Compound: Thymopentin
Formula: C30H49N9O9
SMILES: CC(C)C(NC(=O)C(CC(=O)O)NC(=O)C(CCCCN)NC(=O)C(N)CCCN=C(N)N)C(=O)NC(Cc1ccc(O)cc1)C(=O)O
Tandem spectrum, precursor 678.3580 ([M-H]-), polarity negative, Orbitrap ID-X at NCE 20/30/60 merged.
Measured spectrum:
BEGIN PEAKS
{119.050, 42%} C8H7O-;
{152.071, 13%} C8H10NO2-;
{180.066, 18%} C9H10NO3-;
{258.192, 20%} C11H24N5O2-;
{300.214, 15%} C12H26N7O2-;
{359.123, 100%};
{660.345, 16%} C30H46N9O8-;
{678.356, 53%} C30H48N9O9-
END PEAKS
